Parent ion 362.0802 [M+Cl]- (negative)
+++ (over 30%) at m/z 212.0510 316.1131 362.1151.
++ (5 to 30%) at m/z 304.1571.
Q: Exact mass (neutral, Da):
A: 327.1107
Q: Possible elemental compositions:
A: C9H19FN5O5P (0.0 ppm), C18H17NO5 (+0.4 ppm), C12H23Cl2N3O3 (-2.6 ppm), C19H13N5O (-3.7 ppm), C11H15ClFN9 (-4.6 ppm); 24 CHNOPSFCl formulas within 5 ppm
Q: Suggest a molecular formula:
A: C18H17NO5
Q: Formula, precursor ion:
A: C18H17ClNO5-
Q: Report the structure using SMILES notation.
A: O=C(NCC1COc2ccccc2O1)C1COc2ccccc2O1
Q: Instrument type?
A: Orbitrap ID-X
Q: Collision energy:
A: 15% (normalized)
